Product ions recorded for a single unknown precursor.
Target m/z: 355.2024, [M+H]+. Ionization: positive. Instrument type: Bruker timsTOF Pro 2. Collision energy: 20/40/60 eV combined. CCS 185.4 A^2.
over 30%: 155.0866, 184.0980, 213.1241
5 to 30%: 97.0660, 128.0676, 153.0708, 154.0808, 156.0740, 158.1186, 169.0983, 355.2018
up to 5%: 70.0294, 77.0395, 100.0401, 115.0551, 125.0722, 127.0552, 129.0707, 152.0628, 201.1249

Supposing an [M+H]+ ion, M works out to 355.2024 - 1.0073 = 354.1951 Da.
Within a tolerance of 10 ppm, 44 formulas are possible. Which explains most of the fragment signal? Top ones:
C12H28FN6O3P +1.9 ppm, 78%
C21H26N2O3 +2.2 ppm, 84%
C11H24F2N8O3 +3.3 ppm, 81%
Result: C21H26N2O3 (+2.2 ppm, RDBE 10). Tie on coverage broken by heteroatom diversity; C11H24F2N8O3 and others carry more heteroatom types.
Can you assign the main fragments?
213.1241 C10H17N2O3+, loss of C11H10
184.0980 C9H14NO3+, loss of C12H13N
169.0983 C8H13N2O2+, loss of C13H14O
158.1186 C8H16NO2+, loss of C13H11NO
155.0866 C12H11+, loss of C9H16N2O3
153.0708 C12H9+, loss of C9H18N2O3
97.0660 C6H9O+, loss of C15H18N2O2
Product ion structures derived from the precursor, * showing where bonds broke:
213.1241 *CNC(=O)N1CCOC2(CCOCC2)C1
184.0980 *C(=O)N1CCOC2(CCOCC2)C1
158.1186 *N1CCOC2(CCOCC2)C1
155.0866 *Cc1ccc(C)c2ccccc12
The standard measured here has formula C21H26N2O3 and structure Cc1ccc(CNC(=O)N2CCOC3(CCOCC3)C2)c2ccccc12.
